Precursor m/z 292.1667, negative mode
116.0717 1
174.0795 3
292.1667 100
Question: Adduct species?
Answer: [M-H]-
Question: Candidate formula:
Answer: C15H23N3O3
Question: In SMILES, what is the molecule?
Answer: CNC(=O)C(NC(=O)c1ccc(C(C)C)[nH]c1=O)C(C)C
Question: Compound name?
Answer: (2S)-N,3-dimethyl-2-{[2-oxo-6-(propan-2-yl)-1,2-dihydropyridin-3-yl]formamido}butanamide
Question: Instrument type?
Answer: Orbitrap ID-X
Question: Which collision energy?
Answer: 20% (normalized)
